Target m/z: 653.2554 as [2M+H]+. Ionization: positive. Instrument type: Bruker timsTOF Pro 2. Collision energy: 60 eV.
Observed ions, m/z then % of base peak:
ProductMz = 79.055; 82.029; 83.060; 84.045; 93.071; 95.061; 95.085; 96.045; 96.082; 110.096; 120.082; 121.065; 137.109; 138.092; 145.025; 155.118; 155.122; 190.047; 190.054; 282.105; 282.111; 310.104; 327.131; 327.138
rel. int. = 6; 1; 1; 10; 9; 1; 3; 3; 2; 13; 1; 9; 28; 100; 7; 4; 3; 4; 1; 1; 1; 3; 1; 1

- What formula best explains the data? C16H17F3N2O2
- Assign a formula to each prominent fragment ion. 138.092 C8H12NO+, 110.096 C7H12N+, 84.045 C4H6NO+
- Putative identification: N-[(2S,3R)-2-cyclopropyl-6-oxopiperidin-3-yl]-2-(2,4,5-trifluorophenyl)acetamide
- Best-matching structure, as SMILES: C1CC(=O)NC(C2CC2)C1NC(=O)Cc1cc(F)c(F)cc1F
